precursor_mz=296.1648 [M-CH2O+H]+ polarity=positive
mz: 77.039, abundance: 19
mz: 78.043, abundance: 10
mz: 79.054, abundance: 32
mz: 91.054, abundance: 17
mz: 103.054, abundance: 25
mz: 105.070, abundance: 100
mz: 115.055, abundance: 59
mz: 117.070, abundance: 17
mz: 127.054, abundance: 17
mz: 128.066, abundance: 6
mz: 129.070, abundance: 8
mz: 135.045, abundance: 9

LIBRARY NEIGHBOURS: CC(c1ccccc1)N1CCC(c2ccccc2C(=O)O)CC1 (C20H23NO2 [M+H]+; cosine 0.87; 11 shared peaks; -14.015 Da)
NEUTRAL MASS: 325.1678
FORMULA: C20H23NO3
SMILES: C(=O)(NC1(c2cccc(C)c2)CCCC1)c1occ2c1CCOC2
INSTRUMENT: Bruker timsTOF Pro 2
COLLISION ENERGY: 60 eV
CCS: 174.2
